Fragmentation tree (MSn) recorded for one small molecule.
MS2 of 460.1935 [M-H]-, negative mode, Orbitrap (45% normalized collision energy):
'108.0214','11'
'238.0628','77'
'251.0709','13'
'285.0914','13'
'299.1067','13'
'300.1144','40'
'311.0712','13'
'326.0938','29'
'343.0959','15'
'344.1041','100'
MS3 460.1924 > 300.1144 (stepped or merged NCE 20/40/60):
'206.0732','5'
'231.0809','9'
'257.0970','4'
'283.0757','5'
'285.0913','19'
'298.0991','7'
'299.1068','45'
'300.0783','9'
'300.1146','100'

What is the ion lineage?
C28H27FNO4- -(C7H11FNO2)-> C21H16O2-
Best-fit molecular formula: C28H28FNO4. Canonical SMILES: CC1=C(c2cccc(O)c2)C(c2ccc(OCCN3CC(CF)C3)cc2)Oc2ccc(O)cc21.
